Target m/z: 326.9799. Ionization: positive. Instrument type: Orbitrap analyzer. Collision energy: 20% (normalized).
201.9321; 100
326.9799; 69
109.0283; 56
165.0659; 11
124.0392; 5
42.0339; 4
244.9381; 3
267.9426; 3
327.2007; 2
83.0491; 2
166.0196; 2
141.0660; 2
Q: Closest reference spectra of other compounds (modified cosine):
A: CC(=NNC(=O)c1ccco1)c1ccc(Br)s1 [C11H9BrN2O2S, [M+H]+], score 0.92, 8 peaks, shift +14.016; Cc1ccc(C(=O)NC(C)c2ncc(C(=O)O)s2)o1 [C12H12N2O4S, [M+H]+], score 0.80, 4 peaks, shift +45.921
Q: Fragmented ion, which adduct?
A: [M+H]+
Q: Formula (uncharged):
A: C12H11BrN2O2S
Q: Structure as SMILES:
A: CC(=NNC(=O)c1ccoc1C)c1ccc(Br)s1
Q: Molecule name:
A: N'-[1-(5-bromo-2-thienyl)ethylidene]-2-methyl-3-furohydrazide
